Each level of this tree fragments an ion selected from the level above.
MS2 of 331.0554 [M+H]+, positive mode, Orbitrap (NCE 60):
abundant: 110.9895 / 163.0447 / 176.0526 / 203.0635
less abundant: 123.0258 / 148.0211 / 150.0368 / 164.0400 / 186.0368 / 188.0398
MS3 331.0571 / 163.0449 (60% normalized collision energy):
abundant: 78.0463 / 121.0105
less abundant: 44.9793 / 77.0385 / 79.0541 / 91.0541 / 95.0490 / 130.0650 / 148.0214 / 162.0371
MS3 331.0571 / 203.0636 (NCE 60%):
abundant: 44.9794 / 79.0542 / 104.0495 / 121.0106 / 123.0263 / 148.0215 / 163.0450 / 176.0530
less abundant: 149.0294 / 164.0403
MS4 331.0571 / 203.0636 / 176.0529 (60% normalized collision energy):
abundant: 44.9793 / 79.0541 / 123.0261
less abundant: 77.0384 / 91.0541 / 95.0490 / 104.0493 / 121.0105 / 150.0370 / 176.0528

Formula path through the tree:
C16H15N2O2S2+, minus C5H4O2S gives C11H11N2S+, minus CHN gives C10H10NS+
1. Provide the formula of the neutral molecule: C16H14N2O2S2
2. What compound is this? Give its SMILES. Cc1cccc2sc(N3CC(OC(=O)c4ccsc4)C3)nc12
